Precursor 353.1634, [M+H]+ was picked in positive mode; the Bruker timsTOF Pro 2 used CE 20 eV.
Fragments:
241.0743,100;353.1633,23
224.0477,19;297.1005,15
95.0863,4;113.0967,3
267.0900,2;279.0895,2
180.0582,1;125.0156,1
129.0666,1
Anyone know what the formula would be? C18H25ClN2O3. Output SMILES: CC1(C)CC(NC(=O)N2CCC(O)C2c2ccc(Cl)cc2)CCO1.
